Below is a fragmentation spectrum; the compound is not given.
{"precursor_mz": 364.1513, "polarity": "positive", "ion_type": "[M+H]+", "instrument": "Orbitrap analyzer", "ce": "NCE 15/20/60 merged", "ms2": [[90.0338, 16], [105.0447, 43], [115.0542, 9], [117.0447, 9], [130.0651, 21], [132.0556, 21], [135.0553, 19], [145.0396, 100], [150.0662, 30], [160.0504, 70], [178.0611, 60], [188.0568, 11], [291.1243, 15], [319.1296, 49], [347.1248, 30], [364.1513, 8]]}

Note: [M+H]+ assumed; M = 364.1513 - 1.0073 = 363.1440 Da.
5 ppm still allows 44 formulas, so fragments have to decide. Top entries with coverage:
C18H25N3OS2 +0.3 ppm, 83%
C18H17N7O2 -1.0 ppm, 100%
C17H21N3O6 +2.7 ppm, 79%
C15H18FN7O3 -4.1 ppm, 84%
Most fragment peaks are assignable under C18H17N7O2, so it is kept (-1.0 ppm, RDBE 14).
Annotated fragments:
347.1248 C18H15N6O2+, loss of ammonia (H3N)
319.1296 C17H15N6O+, loss of formamide (or NH3 + CO) (CH3NO)
145.0396 C8H5N2O+, loss of C10H13N5O
130.0651 C9H8N+, loss of C9H10N6O2
90.0338 C6H4N+, loss of C12H14N6O2
Cleavage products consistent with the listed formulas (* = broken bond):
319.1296 *C1Cc2ccccc2CN1C(=O)c1cccc(-n2nnnc2N)c1
130.0651 *C1Cc2ccccc2CN1*
Pretty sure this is NC(=O)C1Cc2ccccc2CN1C(=O)c1cccc(-n2nnnc2N)c1 - formula checks out as C18H17N7O2.
